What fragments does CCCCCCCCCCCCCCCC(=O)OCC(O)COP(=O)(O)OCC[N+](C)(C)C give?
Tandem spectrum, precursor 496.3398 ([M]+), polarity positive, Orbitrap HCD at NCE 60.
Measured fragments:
STRONG, above 30% of base peak: 60.080	86.096	104.107	124.999	184.073
MEDIUM, 5-30%: 57.070	71.073
WEAK, below 5%: 45.033	56.049	71.085	85.101	98.984
